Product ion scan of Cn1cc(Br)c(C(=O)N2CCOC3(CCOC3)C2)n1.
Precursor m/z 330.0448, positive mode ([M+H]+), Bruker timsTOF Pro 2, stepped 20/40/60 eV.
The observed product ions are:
80.038:0.079 / 83.050:0.491 / 186.951:1.000 / 229.993:0.141 / 230.976:0.051 / 260.004:0.079 / 330.045:0.272
CCS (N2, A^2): 161.1
